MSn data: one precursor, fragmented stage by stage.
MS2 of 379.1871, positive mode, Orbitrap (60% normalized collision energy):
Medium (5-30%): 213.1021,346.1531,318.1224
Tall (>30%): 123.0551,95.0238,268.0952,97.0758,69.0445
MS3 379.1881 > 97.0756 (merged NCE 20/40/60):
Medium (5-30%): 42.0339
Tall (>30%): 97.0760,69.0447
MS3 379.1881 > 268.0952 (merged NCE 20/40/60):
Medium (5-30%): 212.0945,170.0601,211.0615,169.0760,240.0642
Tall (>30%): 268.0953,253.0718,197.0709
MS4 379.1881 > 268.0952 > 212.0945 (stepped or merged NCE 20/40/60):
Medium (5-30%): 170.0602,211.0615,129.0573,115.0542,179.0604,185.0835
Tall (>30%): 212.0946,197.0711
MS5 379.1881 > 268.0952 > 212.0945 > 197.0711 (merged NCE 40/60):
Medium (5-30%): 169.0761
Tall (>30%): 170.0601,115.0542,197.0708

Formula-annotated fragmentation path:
C20H23N6O2+ -(C15H14N4O2)-> C5H9N2+
C20H23N6O2+ -(C6H11N2)-> C14H12N4O2+ -(CN2O)-> C13H12N2O+ -(CH3)-> C12H9N2O+
1. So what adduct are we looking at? [M+H]+
2. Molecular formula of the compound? C20H22N6O2
3. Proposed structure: [nH]1nc(NC(=O)c2ccnn2CC)cc1-c1cc2c(OC)cccc2n1CC
